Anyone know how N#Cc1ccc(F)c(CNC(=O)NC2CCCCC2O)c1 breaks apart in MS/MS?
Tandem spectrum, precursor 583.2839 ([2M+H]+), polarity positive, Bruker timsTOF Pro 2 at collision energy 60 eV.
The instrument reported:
79.055  4
81.070  10 "C6H9+"
98.097  100 "C6H12N+"
107.027  3 "C7H4F+"
116.108  46 "C6H14NO+"
194.072  15 "C9H9FN3O+"
Ion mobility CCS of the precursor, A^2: 222.9
